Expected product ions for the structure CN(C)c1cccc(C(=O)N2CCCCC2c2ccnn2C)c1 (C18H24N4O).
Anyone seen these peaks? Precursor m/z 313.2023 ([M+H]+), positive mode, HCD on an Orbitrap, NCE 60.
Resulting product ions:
abundant (above 30% of base peak)	83.0599 [C4H7N2+]	120.0803 [C8H10N+]	148.0752 [C9H10NO+]
less abundant (5-30%)	42.0336 [C2H4N+]	79.0538 [C6H7+]	138.0909
low abundance (below 5%)	91.0538 [C7H7+]	93.0695	105.0569 [C7H7N+]	110.0596 [C6H8NO+]
